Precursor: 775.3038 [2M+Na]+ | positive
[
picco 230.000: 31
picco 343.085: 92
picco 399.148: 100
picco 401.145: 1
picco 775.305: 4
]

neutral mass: 376.1569
formula: C18H24N4O3S
smiles: CCC(C)C(NC(=O)c1csc(-c2ncccn2)n1)C(=O)OC(C)(C)C
instrument: Bruker timsTOF Pro 2
collision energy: stepped 20/40/60 eV
ccs: 264.5
